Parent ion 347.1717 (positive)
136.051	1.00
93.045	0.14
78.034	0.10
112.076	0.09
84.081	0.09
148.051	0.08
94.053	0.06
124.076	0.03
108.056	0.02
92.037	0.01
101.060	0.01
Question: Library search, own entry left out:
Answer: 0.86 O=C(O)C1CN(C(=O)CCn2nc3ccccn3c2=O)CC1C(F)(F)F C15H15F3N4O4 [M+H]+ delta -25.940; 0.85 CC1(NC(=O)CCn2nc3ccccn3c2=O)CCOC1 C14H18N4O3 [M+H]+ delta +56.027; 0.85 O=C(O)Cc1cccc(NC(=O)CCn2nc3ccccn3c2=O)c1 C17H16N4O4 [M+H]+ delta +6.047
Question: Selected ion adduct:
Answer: [M+H]+
Question: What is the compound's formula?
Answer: C17H22N4O4
Question: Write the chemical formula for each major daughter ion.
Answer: 148.051 C7H6N3O+, 136.051 C6H6N3O+, 112.076 C6H10NO+, 84.081 C5H10N+, 78.034 C5H4N+
Question: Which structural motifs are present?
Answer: ester; amide; pyridine; piperidine
Question: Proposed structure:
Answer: CCOC(=O)C1CCCN(C(=O)CCn2nc3ccccn3c2=O)C1
Question: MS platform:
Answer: Bruker timsTOF Pro 2
Question: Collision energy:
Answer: 60 eV
Question: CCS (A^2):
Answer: 180.7
